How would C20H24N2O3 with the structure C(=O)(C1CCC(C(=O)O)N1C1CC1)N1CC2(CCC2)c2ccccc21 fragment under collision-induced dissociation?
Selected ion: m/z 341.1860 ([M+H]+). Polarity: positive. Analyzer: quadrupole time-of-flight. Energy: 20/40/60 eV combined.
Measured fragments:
peaks = [(108.081, 21), (110.097, 10), (154.087, 100), (200.144, 9), (255.150, 8), (295.181, 14), (297.197, 5), (341.186, 30)]
